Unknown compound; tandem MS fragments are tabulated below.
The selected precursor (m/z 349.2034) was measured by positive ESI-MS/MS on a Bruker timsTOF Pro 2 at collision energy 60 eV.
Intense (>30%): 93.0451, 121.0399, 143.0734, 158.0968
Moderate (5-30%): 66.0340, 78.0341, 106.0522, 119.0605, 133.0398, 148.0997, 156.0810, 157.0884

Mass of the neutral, [M+H]+ basis: 349.2034 - 1.0073 = 348.1961 Da
Candidates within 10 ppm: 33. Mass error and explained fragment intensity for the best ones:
C18H25FN4O2 -0.1 ppm, 100%
C19H29N2O2P -1.6 ppm, 100%
C20H29ClN2O -2.1 ppm, 100%
C21H24N4O +3.2 ppm, 100%
Rather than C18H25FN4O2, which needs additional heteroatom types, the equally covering C21H24N4O is selected (+3.2 ppm, RDBE 12).
Diagnostic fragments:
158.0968 C11H12N+, loss of C10H13N3O
143.0734 C10H9N+, loss of C11H16N3O
133.0398 C7H5N2O+, loss of C14H20N2
121.0399 C6H5N2O+, loss of C15H20N2
93.0451 C5H5N2+, loss of C16H20N2O
Structural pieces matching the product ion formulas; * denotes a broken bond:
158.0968 *CCc1c[nH]c2cc(C)ccc12
143.0734 *Cc1c[nH]c2cc(C)ccc12
93.0451 *Nc1ccc(*)cn1
Assigned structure Cc1ccc2c(CCNC(=O)c3ccc(NCC4CC4)nc3)c[nH]c2c1; molecular formula C21H24N4O.
